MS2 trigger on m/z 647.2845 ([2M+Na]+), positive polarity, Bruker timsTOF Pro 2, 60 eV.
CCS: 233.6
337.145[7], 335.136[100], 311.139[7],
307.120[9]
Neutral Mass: 312.1474
Formula: C18H20N2O3
Fragments: 335.136 C18H20N2NaO3+, 311.139 C18H19N2O3+
